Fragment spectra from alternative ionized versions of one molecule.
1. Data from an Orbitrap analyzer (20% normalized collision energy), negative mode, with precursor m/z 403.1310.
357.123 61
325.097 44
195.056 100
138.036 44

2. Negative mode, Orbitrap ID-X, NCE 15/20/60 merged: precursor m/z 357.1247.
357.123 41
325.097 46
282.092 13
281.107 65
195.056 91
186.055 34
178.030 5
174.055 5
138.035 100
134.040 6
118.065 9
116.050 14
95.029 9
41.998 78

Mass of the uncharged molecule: 358.1328 from 403.1310 as [M+HCOO]-; 358.1320 from 357.1247 as [M-H]-.
Formula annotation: C19H19FN2O4
What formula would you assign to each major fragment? from the [M-H]- precursor, 325.097 C18H14FN2O3-, 281.107 C17H14FN2O-, 186.055 C11H8NO2-, 116.050 C8H6N-, 41.998 CNO-
Deduced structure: COC(=O)C(Cc1ccccc1)NC(=O)CNC(=O)c1ccc(F)cc1
